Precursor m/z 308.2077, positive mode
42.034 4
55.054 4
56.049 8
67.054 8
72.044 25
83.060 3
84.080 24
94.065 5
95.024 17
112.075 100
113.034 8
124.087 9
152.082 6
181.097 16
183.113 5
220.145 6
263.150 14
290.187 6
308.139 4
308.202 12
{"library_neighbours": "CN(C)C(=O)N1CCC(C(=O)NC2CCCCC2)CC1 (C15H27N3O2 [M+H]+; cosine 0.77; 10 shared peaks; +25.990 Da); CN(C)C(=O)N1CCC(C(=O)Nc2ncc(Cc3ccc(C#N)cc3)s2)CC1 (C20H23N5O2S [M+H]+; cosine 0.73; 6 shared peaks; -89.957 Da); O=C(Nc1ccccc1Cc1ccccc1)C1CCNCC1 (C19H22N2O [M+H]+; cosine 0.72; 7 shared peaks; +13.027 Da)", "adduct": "[M+H]+", "formula": "C15H25N5O2", "fragments": "263.150 C13H19N4O2+; 181.097 C9H13N2O2+; 124.087 C6H10N3+; 112.075 C6H10NO+; 84.080 C5H10N+; 72.044 C3H6NO+; 67.054 C5H7+; 56.049 C3H6N+", "neutral_losses": "C2H7N (dimethylamine or ethylamine) to 263.150", "smiles": "CCc1nn(C)cc1NC(=O)C1CCN(C(=O)N(C)C)CC1", "instrument": "Orbitrap ID-X", "collision_energy": "stepped or merged NCE 20/30/60"}
